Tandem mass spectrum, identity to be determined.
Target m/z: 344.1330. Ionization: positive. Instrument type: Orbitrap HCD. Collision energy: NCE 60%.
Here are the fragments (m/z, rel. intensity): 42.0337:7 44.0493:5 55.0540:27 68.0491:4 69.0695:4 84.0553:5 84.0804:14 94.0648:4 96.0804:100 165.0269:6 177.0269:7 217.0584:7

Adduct [M+H]+ -> M = 344.1330 - 1.0073 = 343.1257 Da
Mass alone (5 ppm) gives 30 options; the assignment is C14H16F3N5O2, error +0.3 ppm, RDBE 8.
My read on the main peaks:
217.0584 C9H8F3N2O+, loss of C5H9N3O
177.0269 C6H4F3N2O+, loss of C8H13N3O
165.0269 C5H4F3N2O+, loss of C9H13N3O
96.0804 C6H10N+, loss of C8H7F3N4O2
84.0804 C5H10N+, loss of C9H7F3N4O2; tetrahydropyridinium (piperidine type)
55.0540 C4H7+, loss of C10H10F3N5O2
42.0337 C2H4N+, loss of C12H13F3N4O2
Proposed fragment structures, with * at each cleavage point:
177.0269 *C(*)Oc1nccc(C(F)(F)F)n1
165.0269 *Oc1nccc(C(F)(F)F)n1
96.0804 *CN1CCC(*)CC1
84.0804 *C1CCN(*)CC1
All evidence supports C14H16F3N5O2 with the connectivity C1CC(Oc2nccc(C(F)(F)F)n2)CCN1Cc1noc(C)n1.
